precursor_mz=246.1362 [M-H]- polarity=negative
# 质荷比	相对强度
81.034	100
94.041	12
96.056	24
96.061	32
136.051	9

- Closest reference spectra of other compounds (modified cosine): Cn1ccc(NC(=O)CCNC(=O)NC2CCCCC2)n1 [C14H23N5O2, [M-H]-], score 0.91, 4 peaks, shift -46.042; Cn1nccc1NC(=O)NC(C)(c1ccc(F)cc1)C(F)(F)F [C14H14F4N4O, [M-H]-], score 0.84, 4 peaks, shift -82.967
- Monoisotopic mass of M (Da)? 247.1433
- Which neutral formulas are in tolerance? C12H17N5O (+0.7 ppm), C10H22N3O2P (-6.0 ppm), C11H21NO5 (+6.1 ppm); 7 CHNOPSFCl formulas within 10 ppm
- Which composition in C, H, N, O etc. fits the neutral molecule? C12H17N5O
- Precursor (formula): C12H16N5O-
- What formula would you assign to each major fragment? 136.051 C6H6N3O-, 96.056 C4H6N3-, 94.041 C4H4N3-
- Report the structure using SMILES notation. Cc1c(CCC(=O)Nc2ccnn2C)cnn1C
- Which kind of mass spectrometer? Bruker timsTOF Pro 2
- Collision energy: 60 eV
- CCS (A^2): 159.4
